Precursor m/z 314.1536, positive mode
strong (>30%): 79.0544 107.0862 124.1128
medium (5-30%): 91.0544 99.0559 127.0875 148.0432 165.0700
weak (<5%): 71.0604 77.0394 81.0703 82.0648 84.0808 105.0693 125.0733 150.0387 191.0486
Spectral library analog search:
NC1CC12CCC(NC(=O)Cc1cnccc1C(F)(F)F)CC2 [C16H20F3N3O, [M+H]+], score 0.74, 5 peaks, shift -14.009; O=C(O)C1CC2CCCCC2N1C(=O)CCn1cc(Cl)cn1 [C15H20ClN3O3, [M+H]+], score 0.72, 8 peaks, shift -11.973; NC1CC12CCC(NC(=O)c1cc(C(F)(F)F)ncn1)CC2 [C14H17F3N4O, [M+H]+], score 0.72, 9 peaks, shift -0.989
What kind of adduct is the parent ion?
[M+H]+
Neutral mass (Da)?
313.1460
Formula:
C14H23N3O3S
Determine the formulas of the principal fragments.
148.0432 C5H10NO2S+, 124.1128 C8H14N+, 107.0862 C8H11+, 99.0559 C4H7N2O+, 79.0544 C6H7+
Report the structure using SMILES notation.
O=C(NCCN1CCCS1(=O)=O)NC1C2C3CCC(C3)C12
Which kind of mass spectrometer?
Bruker timsTOF Pro 2
CE:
40 eV
Collision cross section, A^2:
171.4
